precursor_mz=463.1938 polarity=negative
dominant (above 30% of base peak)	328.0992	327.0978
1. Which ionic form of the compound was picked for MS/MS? [M+Cl]-
2. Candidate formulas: C23H32N4O2S (-0.5 ppm), C31H28N2 (-2.0 ppm), C18H32F4N4OS (+2.6 ppm), C22H36O6S (+2.7 ppm); 51 CHNOPSFCl formulas within 5 ppm
3. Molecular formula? C23H32N4O2S
4. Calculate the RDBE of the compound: 10
5. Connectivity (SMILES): COCCCNC(=O)C1CCN(c2ccc(Sc3ccc(C(C)C)cc3)nn2)CC1
6. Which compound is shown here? N-(3-METHOXYPROPYL)-1-(6-{[4-(PROPAN-2-YL)PHENYL]SULFANYL}PYRIDAZIN-3-YL)PIPERIDINE-4-CARBOXAMIDE
7. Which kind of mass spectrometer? Orbitrap ID-X
8. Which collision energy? NCE 15/20/60 merged
